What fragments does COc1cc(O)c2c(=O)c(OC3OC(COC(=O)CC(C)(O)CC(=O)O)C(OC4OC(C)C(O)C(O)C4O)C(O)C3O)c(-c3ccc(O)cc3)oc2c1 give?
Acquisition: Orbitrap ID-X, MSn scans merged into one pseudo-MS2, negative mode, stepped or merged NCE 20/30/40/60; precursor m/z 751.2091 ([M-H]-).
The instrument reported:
117.0346(19) 183.0448(27) 211.0395(9) 227.0342(21) 255.0287(100)[C14H7O5-] 283.0233(75)[C15H7O6-] 298.0465(67)[C16H10O6-] 299.0543(25)[C16H11O6-].
